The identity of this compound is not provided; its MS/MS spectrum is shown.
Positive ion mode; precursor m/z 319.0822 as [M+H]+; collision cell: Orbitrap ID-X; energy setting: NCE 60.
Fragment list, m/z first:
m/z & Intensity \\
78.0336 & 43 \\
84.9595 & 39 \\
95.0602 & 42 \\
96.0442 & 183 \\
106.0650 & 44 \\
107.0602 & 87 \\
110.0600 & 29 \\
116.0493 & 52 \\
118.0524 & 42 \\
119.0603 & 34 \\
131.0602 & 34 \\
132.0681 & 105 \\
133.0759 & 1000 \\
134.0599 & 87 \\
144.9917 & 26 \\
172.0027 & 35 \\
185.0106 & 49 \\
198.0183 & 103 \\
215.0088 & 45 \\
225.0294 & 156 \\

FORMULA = C15H12F2N4S
GROUPS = benzene ring; pyridine; thiazole; aryl fluoride
SMILES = Fc1cc(F)c2nc(NC3CN(c4ccccn4)C3)sc2c1
